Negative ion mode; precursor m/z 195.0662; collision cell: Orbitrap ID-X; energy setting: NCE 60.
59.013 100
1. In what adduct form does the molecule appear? [M-H]-
2. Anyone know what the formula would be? C10H12O4
3. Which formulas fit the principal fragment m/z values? 59.013 C2H3O2-
4. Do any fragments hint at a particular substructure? 59.013 = acetate or sugar cross-ring ion
5. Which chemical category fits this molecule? Tyrosols and derivatives
6. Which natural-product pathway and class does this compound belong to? Shikimates and Phenylpropanoids; Phenylethanoids (C6-C2)
7. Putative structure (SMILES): CC(=O)OCCc1ccc(O)c(O)c1
8. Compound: Hydroxytyrosol Acetate
9. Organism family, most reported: Oleaceae
